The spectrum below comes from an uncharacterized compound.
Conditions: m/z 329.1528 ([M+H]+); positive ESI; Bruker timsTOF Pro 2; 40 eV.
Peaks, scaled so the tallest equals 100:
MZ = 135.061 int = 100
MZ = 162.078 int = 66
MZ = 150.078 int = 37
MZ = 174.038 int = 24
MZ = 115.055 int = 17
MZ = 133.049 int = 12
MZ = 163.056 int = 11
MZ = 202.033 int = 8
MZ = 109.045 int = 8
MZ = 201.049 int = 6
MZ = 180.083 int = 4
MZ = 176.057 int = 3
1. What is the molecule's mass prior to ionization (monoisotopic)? 328.1448
2. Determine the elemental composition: C16H17FN6O
3. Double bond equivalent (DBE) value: 11
4. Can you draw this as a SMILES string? C(N)(=O)C(CNc1ncnc2c1cnn2C)Cc1ccc(F)cc1
